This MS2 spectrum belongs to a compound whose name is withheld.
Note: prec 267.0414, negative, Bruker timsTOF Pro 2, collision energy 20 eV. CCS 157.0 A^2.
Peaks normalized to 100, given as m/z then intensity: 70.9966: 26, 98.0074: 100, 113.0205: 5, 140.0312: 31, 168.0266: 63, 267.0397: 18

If [M-H]- is correct, the neutral compound is 267.0414 + 1.0073 = 268.0487 Da.
Formula: C12H10F2N2OS, +1.8 ppm, RDBE 8 (one of 36 candidates at 10 ppm).
Candidate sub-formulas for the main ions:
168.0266 C8H4F2NO-, loss of C4H5NS
140.0312 C7H4F2N-, loss of C5H5NOS
113.0205 C6H3F2-, loss of C6H6N2OS
98.0074 C4H4NS-, loss of C8H5F2NO
Conclusion: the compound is Cc1ncsc1C(=O)NCc1cc(F)cc(F)c1, formula C12H10F2N2OS.
